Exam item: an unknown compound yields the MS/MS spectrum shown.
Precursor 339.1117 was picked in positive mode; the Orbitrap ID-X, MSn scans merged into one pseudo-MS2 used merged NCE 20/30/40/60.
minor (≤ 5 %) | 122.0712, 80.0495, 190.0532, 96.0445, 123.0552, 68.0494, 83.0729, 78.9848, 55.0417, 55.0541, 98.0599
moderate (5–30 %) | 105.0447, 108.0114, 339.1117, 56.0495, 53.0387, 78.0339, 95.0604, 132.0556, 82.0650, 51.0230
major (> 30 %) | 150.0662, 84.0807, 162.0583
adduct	[M+H]+
formula	C14H18N4O4S
smiles	Cc1ccc(-c2noc(C3CCN(S(C)(=O)=O)CC3)n2)c(=O)[nH]1
